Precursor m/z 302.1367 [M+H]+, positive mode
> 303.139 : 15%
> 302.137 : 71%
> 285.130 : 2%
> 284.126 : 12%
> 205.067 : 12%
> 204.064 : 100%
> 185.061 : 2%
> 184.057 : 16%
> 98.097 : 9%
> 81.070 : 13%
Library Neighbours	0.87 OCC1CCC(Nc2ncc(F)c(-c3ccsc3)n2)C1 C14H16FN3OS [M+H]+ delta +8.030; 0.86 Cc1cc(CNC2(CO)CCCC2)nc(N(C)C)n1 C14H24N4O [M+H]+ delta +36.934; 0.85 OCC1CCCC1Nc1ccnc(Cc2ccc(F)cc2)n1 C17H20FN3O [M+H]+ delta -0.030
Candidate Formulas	C10H16FN7O3 (-1.5 ppm), C15H18F3NO2 (+1.5 ppm), C12H25ClFNO2S (+5.2 ppm), C18H17F2NO (+5.3 ppm), C12H22F3NO2S (-9.7 ppm); 34 CHNOPSFCl formulas within 10 ppm
Formula	C15H18F3NO2
Fragments	284.126 C15H17F3NO+, 204.064 C9H9F3NO+, 184.057 C9H8F2NO+, 98.097 C6H12N+, 81.070 C6H9+
Name	N-(4-hydroxycyclohexyl)-2-[3-(trifluoromethyl)phenyl]acetamide
Smiles	O=C(Cc1cccc(C(F)(F)F)c1)NC1CCC(O)CC1
Instrument	Bruker timsTOF Pro 2
Collision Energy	20 eV
Ccs	169.6
